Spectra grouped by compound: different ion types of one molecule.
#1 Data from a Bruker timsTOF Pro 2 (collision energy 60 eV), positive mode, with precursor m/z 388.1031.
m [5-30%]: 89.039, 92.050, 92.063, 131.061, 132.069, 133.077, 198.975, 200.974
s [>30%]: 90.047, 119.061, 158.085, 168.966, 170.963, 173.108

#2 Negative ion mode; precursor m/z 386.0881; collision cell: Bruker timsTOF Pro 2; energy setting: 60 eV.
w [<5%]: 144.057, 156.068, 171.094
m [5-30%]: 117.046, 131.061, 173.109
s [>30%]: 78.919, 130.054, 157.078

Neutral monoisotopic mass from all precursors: 387.0958 from 388.1031 as [M+H]+, 387.0954 from 386.0881 as [M-H]-.
1. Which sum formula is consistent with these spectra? C19H22BrN3O
2. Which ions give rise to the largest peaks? from the [M+H]+ precursor, 173.108 C11H13N2+; 168.966 C7H6Br+; 158.085 C10H10N2+; 119.061 C7H7N2+; 90.047 C7H6+
3. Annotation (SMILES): COc1ccc(Br)cc1CNC(c1nc2ccccc2[nH]1)C(C)C
